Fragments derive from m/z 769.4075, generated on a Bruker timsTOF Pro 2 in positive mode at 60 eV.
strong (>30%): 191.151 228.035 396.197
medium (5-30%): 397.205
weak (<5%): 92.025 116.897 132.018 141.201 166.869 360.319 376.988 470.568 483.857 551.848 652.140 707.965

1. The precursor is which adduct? [2M+Na]+
2. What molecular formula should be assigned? C17H26F3N5O
3. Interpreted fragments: 228.035 C7H6F3N3NaO+; 191.151 C10H20N2Na+
4. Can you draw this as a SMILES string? Cc1cc(NC(=O)N2CCC(N3CCCCC3)CC2)nn1CC(F)(F)F
